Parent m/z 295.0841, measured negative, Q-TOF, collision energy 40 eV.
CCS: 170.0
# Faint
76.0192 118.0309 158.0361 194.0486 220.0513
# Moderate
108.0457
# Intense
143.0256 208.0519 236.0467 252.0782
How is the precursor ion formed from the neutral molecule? [M-H]-. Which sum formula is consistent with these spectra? C15H12N4O3. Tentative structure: COc1ccc(C(=O)Nc2ccc(-c3nnco3)cc2)cn1.
